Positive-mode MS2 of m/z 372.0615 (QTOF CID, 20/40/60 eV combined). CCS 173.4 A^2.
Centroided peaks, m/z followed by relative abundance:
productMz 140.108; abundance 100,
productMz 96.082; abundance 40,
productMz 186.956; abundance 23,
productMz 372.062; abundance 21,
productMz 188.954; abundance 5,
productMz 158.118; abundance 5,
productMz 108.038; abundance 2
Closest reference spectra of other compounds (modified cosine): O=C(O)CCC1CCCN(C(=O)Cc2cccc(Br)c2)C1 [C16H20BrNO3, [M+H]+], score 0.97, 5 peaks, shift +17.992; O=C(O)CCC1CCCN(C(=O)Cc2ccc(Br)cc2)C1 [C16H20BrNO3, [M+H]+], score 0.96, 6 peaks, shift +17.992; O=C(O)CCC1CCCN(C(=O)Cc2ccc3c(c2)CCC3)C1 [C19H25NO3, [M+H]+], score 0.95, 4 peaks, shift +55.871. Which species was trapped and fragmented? [M+H]+. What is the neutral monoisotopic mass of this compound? 371.0532. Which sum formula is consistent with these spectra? C16H19BrFNO3. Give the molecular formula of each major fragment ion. 186.956 C7H5BrF+, 140.108 C8H14NO+, 96.082 C6H10N+. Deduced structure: O=C(O)CCC1CCCN(C(=O)Cc2ccc(F)c(Br)c2)C1. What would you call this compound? 3-{1-[2-(3-bromo-4-fluorophenyl)acetyl]piperidin-3-yl}propanoic acid.
